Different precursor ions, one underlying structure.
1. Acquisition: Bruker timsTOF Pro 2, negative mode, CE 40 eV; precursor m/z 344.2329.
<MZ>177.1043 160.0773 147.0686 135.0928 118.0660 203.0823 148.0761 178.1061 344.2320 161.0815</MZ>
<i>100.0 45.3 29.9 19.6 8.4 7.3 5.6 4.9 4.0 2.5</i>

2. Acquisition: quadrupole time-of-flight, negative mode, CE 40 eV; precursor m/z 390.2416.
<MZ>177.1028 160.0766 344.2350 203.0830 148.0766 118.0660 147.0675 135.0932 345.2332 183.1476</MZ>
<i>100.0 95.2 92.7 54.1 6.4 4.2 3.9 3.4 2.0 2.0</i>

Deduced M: 345.2402 from 344.2329 as [M-H]-; 345.2434 from 390.2416 as [M+HCOO]-.
Formula	C20H31N3O2
Fragments	from the [M-H]- precursor, 177.1043 C10H13N2O-, 160.0773 C10H10NO-, 147.0686 C9H9NO-, 135.0928 C8H11N2-, 118.0660 C8H8N-
Smiles	CC(=O)Nc1ccc(CCNC(=O)NC2CCC(C)(C)CC2C)cc1
